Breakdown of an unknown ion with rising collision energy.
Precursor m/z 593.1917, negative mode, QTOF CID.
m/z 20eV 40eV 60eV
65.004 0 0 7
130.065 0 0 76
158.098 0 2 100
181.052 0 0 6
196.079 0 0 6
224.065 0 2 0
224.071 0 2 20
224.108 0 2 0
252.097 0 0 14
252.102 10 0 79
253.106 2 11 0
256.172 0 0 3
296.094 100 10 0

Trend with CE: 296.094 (C17H14NO4-) dominant early, 158.098 (C11H12N-) dominant late.
By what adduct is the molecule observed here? [2M-H]-
Anyone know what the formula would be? C17H15NO4
Structural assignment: O=C(O)c1coc(C(=O)N2CC3(CCC3)c3ccccc32)c1
